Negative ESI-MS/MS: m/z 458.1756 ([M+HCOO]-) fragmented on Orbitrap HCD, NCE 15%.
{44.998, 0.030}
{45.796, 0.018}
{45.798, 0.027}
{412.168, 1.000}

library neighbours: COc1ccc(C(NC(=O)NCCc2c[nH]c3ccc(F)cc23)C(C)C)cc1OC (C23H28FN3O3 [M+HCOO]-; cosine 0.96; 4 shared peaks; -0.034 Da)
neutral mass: 413.1773
candidate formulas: C22H27N3O3S (+0.2 ppm), C20H29F2N3S2 (+0.7 ppm), C15H30ClFN5O3P (+3.7 ppm); 58 CHNOPSFCl formulas within 5 ppm
formula: C22H27N3O3S
fragments: 412.168 C22H26N3O3S-
neutral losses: CH2O2 (formic acid from the adduct) to 412.168
groups: methoxy, benzene ring, pyridine, thiazole
smiles: COCCOC1CCC(Nc2cc(=O)n(C)c3ccc(-c4cncs4)cc23)CC1
name: CD38 inhibitor 1
